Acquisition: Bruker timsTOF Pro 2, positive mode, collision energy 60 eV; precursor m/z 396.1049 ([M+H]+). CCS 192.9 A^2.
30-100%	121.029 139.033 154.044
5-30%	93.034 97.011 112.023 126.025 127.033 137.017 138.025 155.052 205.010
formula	C17H21N3O4S2
smiles	CC(C)Oc1ccccc1C(=O)N1CCc2nc(NS(C)(=O)=O)sc2C1
name	N-{5-[2-(propan-2-yloxy)benzoyl]-4H,5H,6H,7H-[1,3]thiazolo[5,4-c]pyridin-2-yl}methanesulfonamide
